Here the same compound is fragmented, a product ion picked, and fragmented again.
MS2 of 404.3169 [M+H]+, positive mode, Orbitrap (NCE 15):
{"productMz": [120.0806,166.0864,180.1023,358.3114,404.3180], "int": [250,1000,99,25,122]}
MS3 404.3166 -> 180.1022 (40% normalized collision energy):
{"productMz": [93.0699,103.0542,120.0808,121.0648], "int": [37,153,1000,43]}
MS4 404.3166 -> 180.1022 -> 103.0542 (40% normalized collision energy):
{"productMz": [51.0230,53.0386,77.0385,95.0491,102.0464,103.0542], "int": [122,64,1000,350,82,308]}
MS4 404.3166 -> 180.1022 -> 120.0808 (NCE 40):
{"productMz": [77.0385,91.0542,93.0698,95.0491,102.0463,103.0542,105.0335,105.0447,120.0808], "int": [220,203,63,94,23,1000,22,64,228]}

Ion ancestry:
C25H42NO3+ -(C15H28O)-> C10H14NO2+ -(C2H7NO2)-> C8H7+
C25H42NO3+ -(C15H28O)-> C10H14NO2+ -(C2H4O2)-> C8H10N+
Formula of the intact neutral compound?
C25H41NO3
What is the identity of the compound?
2-(14-methylpentadecanoylamino)-3-phenylpropanoic acid
Predicted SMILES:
CC(C)CCCCCCCCCCCCC(=O)NC(Cc1ccccc1)C(=O)O
